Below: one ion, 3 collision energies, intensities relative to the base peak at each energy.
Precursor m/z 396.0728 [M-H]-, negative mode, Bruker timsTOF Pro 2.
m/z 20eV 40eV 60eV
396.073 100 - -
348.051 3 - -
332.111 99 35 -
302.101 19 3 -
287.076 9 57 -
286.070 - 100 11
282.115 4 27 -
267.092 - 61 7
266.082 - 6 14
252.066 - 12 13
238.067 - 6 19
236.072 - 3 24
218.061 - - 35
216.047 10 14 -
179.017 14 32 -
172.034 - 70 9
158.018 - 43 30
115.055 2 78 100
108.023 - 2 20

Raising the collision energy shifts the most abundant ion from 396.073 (C18H16F2NO5S-) to 115.055 (C9H7-).
FRAGMENTS: 332.111 C18H16F2NO3-, 302.101 C17H14F2NO2-, 282.115 C17H16NO3-, 238.067 C15H9FNO-, 236.072 C15H10NO2-, 218.061 C15H8NO-, 179.017 C9H7O2S-, 172.034 C8H6F2O2-
FORMULA: C18H17F2NO5S
SMILES: COc1ccc(C(=O)NC2CS(=O)(=O)Cc3ccccc32)cc1OC(F)F
